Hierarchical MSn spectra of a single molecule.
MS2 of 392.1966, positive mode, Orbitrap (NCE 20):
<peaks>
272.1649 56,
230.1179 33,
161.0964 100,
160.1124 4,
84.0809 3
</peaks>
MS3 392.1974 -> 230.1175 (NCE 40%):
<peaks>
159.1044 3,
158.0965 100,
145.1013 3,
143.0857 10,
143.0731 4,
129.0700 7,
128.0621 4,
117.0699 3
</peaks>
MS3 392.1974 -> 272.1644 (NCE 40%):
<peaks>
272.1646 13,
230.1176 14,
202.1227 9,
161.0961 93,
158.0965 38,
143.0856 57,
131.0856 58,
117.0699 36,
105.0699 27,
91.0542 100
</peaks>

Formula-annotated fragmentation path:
C23H26N3O3+ -(C9H10N2O)-> C14H16NO2+
C23H26N3O3+ -(C6H4N2O)-> C17H22NO2+
Question: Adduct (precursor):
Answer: [M+H]+
Question: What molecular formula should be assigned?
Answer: C23H25N3O3
Question: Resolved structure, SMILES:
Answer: C1(C(=O)N2CCC(Oc3ncccc3C#N)CC2)(c2ccccc2)CCOCC1
